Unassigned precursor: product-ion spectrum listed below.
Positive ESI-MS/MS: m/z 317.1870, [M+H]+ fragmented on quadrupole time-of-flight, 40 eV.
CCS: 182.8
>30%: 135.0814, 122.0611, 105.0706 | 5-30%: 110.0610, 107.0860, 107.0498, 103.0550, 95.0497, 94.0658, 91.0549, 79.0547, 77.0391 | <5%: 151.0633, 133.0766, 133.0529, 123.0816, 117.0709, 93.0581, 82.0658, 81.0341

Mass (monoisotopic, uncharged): 316.1787
Composition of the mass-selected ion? C18H25N2O3+
What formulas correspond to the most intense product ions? 135.0814 C9H11O+, 122.0611 C7H8NO+, 105.0706 C8H9+
Which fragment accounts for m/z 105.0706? C8H9+
Which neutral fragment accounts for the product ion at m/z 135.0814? C9H14N2O2
Notable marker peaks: 77.0391 = phenyl
Predicted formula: C18H24N2O3
What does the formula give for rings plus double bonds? 8
Which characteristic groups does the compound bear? amide, tertiary amine, benzene ring, furan
Annotation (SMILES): Cc1cc(C)cc(OCC(=O)NCC(c2ccco2)N(C)C)c1
